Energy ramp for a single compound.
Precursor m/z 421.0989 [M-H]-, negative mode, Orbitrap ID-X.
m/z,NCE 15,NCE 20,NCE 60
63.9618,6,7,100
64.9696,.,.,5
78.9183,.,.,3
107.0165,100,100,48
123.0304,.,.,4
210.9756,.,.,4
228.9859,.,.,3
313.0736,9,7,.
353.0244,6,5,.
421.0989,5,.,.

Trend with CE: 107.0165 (C3H7O2S-) dominant early, 63.9618 (O2S-) dominant late.
Question: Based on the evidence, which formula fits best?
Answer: C20H23ClN2O4S
Question: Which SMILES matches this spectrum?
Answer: CCCS(=O)(=O)N1CCCc2cc(NC(=O)c3cc(Cl)ccc3OC)ccc21
Question: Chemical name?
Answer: 5-chloro-2-methoxy-N-[1-(propane-1-sulfonyl)-1,2,3,4-tetrahydroquinolin-6-yl]benzamide
